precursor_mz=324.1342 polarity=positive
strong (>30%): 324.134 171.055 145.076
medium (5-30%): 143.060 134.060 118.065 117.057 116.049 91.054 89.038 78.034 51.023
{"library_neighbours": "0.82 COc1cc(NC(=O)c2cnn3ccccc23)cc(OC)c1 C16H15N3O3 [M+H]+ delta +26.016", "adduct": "[M+H]+", "neutral_mass": "323.1270", "candidate_formulas": "C18H17N3O3 (-0.2 ppm), C12H22ClF4NO2 (-1.8 ppm), C12H23Cl2N5O (-3.2 ppm), C7H20ClF2N7O3 (-4.6 ppm); 21 CHNOPSFCl formulas within 5 ppm", "formula": "C18H17N3O3", "precursor_ion": "C18H18N3O3+", "rdbe": "12", "smiles": "COc1ccc(NC(=O)c2cccn2-c2cccnc2)cc1OC", "name": "N-(3,4-DIMETHOXYPHENYL)-1-(PYRIDIN-3-YL)-1H-PYRROLE-2-CARBOXAMIDE", "instrument": "Orbitrap ID-X, MSn scans merged into one pseudo-MS2", "collision_energy": "merged NCE 20/30/40/60"}
